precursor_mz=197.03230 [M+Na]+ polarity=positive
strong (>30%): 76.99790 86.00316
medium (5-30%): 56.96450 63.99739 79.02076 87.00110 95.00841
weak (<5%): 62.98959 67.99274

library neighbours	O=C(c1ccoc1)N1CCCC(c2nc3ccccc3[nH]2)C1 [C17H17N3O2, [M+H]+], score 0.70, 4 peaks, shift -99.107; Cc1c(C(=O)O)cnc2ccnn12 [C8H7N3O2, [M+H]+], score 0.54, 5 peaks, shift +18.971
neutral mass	174.0429
formula	C9H6N2O2
precursor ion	C9H6N2NaO2+
smiles	O=C(O)c1ccc2cccnc2n1
instrument	Orbitrap ID-X
collision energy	NCE 60%
